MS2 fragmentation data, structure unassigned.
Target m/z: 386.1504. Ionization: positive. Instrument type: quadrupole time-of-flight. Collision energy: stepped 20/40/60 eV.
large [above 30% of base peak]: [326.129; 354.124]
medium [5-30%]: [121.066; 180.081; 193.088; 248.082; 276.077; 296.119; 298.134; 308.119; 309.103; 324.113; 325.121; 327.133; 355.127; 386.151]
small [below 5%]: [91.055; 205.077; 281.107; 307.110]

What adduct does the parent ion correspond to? [M+H]+. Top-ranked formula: C23H19N3O3. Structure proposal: COC(C(=O)Nc1ccccc1-c1nc2ccccc2[nH]c1=O)c1ccccc1.
